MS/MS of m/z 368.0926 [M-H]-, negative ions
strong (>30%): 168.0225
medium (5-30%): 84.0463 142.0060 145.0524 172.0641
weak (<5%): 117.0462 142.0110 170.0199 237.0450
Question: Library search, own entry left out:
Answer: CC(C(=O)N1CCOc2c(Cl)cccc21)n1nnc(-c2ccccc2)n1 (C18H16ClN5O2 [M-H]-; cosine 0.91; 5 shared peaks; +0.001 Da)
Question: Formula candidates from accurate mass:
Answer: C18H16ClN5O2 (+1.7 ppm), C14H21ClFNO7 (+2.2 ppm), C13H17Cl2N9 (+4.0 ppm), C8H22ClF2N7OS2 (+4.0 ppm), C12H18ClF2N5O4 (-4.5 ppm); 121 CHNOPSFCl formulas within 10 ppm
Question: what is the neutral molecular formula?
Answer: C18H16ClN5O2
Question: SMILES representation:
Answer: CC(C(=O)N1CCOc2ccc(Cl)cc21)n1nnc(-c2ccccc2)n1
Question: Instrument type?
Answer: Bruker timsTOF Pro 2
Question: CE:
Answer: 20 eV
Question: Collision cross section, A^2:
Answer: 183.6
